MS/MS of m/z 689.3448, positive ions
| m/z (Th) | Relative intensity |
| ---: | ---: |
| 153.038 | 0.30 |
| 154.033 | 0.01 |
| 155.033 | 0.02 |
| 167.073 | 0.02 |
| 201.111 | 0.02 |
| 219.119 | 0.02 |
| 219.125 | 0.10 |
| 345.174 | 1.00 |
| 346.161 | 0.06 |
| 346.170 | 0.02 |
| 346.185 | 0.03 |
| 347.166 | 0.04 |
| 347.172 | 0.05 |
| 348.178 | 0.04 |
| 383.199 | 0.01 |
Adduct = [2M+H]+
Formula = C18H24N4OS
Smiles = CCc1sc(C(=O)N2CCC(Nc3ccc(C)nn3)CC2)cc1C
Instrument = Bruker timsTOF Pro 2
Collision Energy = 20/40/60 eV combined
